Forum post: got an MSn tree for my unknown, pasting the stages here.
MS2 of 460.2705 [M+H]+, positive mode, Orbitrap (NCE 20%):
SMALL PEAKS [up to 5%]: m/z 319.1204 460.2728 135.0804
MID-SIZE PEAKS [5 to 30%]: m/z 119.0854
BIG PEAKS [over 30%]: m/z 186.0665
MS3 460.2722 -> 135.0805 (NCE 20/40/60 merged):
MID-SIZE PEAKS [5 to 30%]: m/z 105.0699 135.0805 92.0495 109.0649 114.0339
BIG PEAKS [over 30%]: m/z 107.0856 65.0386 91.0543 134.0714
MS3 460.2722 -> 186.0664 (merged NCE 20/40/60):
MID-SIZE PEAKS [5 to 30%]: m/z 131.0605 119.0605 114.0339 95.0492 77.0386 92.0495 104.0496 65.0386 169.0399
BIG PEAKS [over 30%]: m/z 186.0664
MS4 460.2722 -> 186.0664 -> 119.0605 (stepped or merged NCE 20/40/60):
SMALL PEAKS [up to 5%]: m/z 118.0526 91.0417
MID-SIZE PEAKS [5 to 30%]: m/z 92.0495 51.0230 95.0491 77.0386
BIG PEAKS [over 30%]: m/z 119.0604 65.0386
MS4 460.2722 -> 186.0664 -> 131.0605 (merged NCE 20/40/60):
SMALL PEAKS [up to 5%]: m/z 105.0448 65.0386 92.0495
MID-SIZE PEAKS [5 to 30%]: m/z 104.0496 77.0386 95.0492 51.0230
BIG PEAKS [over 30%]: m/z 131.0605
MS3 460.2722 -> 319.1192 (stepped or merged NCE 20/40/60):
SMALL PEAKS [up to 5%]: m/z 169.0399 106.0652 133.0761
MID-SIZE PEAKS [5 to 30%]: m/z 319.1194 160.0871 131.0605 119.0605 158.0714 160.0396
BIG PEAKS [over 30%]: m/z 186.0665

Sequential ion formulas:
C27H34N5O2+ -(C18H23N5O)-> C9H11O+
C27H34N5O2+ -(C17H26N2O)-> C10H8N3O+ -(C3HNO)-> C7H7N2+
C27H34N5O2+ -(C17H26N2O)-> C10H8N3O+ -(C2HNO)-> C8H7N2+
C27H34N5O2+ -(C9H19N)-> C18H15N4O2+
Formula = C27H33N5O2
Class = Azoles / Pyrazoles
Smiles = Nc1c(C(=O)NCc2ccc(C(=O)NCCCC3CCCCC3)cc2)cnn1-c1ccccc1
